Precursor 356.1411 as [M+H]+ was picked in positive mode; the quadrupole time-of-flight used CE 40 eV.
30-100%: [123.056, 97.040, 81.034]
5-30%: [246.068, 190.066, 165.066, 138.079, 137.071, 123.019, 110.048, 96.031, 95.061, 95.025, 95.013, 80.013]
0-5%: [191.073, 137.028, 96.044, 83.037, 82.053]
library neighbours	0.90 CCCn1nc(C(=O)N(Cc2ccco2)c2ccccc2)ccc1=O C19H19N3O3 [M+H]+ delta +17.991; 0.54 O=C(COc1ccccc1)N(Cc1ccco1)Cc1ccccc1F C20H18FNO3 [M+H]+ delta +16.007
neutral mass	355.1332
candidate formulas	C13H23ClF5NO2 (+0.2 ppm), C19H18FN3O3 (+1.7 ppm), C17H20F3N3S (+2.3 ppm), C14H27ClFN3S2 (+5.4 ppm), C16H22FN3O3S (-7.8 ppm); 74 CHNOPSFCl formulas within 10 ppm
formula	C19H18FN3O3
fragments	138.079 C7H10N2O+, 137.071 C7H9N2O+, 123.056 C6H7N2O+, 123.019 C5H3N2O2+, 110.048 C5H6N2O+, 97.040 C4H5N2O+, 95.061 C5H7N2+, 81.034 C5H5O+
rdbe	12
name	N-(2-fluorophenyl)-N-[(furan-2-yl)methyl]-6-oxo-1-propyl-1,6-dihydropyridazine-3-carboxamide
smiles	C(c1ccco1)N(C(=O)c1ccc(=O)n(CCC)n1)c1ccccc1F
